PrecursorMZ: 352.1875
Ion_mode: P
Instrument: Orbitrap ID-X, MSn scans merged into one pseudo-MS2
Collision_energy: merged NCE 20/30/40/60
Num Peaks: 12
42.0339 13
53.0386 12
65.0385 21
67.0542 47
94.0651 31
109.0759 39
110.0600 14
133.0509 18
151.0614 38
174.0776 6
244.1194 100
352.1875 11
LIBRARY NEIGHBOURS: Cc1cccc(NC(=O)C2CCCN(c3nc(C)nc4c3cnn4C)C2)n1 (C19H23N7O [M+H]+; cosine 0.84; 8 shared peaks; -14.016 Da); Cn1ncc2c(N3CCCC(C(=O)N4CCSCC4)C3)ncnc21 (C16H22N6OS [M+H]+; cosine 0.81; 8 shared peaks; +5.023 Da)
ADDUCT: [M+H]+
NEUTRAL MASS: 351.1808
FORMULA: C18H21N7O
FRAGMENTS: 244.1194 C12H14N5O+; 109.0759 C6H9N2+; 94.0651 C6H8N+; 67.0542 C5H7+; 65.0385 C5H5+
SMILES: Cn1ncc2c(N3CCCC(C(=O)Nc4ccc(C)cn4)C3)ncnc21
